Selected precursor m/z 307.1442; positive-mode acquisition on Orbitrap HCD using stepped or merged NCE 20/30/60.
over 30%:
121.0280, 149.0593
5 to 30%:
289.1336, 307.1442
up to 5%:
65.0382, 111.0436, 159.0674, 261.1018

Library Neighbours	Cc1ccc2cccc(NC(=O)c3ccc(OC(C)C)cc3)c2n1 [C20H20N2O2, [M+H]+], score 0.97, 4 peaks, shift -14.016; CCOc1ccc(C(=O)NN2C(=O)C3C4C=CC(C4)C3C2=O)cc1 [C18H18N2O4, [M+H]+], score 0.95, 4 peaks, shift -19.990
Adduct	[M+H]+
Candidate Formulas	C19H18N2O2 (+0.3 ppm), C11H20ClFN6O (-0.6 ppm), C11H22N4O4S (+2.4 ppm), C16H19FN2O3 (-3.4 ppm); 17 CHNOPSFCl formulas within 5 ppm
Formula	C19H18N2O2
Smiles	CCOc1ccc(C(=O)Nc2cccc3ccc(C)nc23)cc1
Name	4-ethoxy-N-(2-methylquinolin-8-yl)benzamide
